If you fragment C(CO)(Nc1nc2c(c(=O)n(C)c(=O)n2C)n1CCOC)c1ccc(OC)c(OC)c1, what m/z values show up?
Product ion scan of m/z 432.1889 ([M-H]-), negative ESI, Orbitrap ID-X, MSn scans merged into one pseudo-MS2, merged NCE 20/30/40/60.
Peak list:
179.0573 -> 100
432.1869 -> 49
164.0339 -> 40
370.1503 -> 30
122.0359 -> 26
207.0882 -> 12
237.0985 -> 10
193.0601 -> 9
